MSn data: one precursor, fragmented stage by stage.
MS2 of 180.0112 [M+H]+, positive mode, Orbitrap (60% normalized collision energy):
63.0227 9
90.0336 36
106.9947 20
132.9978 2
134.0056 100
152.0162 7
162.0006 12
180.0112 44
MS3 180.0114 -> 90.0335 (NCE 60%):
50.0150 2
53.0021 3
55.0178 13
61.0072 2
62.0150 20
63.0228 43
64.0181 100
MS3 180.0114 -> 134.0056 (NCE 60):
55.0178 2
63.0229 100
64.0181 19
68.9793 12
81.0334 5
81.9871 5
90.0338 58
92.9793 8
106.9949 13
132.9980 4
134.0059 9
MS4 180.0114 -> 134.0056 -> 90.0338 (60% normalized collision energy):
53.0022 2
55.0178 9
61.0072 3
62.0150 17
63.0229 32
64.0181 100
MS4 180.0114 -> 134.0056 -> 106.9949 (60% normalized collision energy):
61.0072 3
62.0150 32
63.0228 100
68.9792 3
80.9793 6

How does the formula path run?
C8H6NO2S+ -(CH2O2)-> C7H4NS+ -(CS)-> C6H4N+
C8H6NO2S+ -(CH2O2)-> C7H4NS+ -(CHN)-> C6H3S+
Chemical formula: C8H5NO2S
Record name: thieno[3,2-b]pyridine-3-carboxylic acid
Top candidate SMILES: O=C(O)c1csc2cccnc12
